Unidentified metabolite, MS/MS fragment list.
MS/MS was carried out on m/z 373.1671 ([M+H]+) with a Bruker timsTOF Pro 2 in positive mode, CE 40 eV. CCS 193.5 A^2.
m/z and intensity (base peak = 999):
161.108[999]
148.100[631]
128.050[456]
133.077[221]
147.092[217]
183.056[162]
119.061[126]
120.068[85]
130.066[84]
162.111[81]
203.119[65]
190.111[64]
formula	C22H20N4O2
smiles	C(C)(=O)N1CCCN(Cc2ncc(-c3ccc(C#N)cc3)o2)c2ccccc21
